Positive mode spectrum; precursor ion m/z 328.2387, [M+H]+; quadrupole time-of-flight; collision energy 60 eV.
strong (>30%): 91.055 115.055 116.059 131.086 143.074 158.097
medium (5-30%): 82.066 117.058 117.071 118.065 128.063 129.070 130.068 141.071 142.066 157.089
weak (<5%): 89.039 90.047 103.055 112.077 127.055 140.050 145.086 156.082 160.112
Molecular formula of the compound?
C20H29N3O
Candidate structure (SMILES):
CC(C)NC(=O)C1CCN(Cc2ccccc2C(C)(C)C#N)CC1
